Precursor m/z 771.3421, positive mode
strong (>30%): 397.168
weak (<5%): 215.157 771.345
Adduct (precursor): [2M+Na]+
Candidate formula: C19H26N4O2S
Assigned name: 1-[(2-cyclopropylphenyl)methyl]-4-[(1,2-dimethyl-1H-imidazol-4-yl)sulfonyl]piperazine
Compound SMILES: Cc1nc(S(=O)(=O)N2CCN(Cc3ccccc3C3CC3)CC2)cn1C
MS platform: Bruker timsTOF Pro 2
Energy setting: stepped 20/40/60 eV
Collision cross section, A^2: 283.5
